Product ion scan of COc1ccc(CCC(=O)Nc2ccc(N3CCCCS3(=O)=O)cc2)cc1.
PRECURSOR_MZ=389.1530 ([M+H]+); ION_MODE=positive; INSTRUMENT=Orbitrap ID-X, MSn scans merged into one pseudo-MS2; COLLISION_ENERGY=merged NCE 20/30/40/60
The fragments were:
51.0229:65 = C4H3+; 52.0307:51 = C4H4+; 65.0385:54 = C5H5+; 77.0385:142 = C6H5+; 78.0463:457 = C6H6+; 91.0541:154 = C7H7+; 93.0572:77 = C6H7N+; 95.0490:65 = C6H7O+; 106.0412:40 = C7H6O+; 121.0646:999 = C8H9O+
134.0836:168 = C8H10N2+; 163.0752:40 = C10H11O2+; 163.1228:149 = C10H15N2+; 227.0848:269 = C10H15N2O2S+; 325.1909:222 = C20H25N2O2+; 389.1525:206 = C20H25N2O4S+
